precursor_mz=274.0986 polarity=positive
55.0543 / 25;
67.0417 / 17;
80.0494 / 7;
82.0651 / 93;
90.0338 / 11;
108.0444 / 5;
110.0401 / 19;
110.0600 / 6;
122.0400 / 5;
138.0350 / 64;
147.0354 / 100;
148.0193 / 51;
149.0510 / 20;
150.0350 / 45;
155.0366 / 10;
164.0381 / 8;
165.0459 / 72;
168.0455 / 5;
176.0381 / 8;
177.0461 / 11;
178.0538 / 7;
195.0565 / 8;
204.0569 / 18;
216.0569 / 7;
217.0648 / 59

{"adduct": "[M+H]+", "neutral_mass": "273.0914", "formula": "C14H12FN3O2", "groups": "benzene ring; pyrimidine; aryl fluoride", "smiles": "CCCc1nc(-c2nc3cccc(F)c3c(=O)[nH]2)co1", "instrument": "Orbitrap ID-X", "collision_energy": "60% (normalized)"}
